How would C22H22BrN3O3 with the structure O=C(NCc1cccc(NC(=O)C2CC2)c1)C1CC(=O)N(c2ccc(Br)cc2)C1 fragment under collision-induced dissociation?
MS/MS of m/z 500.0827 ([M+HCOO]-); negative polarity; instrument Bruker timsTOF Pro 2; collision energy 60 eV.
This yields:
85.0292(2) = C4H5O2-
98.0243(100) = C4H4NO2-
110.0246(3) = C5H4NO2-
174.0919(3) = C11H12NO-
175.0879(2) = C10H11N2O-
203.0823(16) = C11H11N2O2-
243.1133(10) = C14H15N2O2-
253.0978(3) = C15H13N2O2-
271.1081(56) = C15H15N2O3-
Collision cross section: 212.2
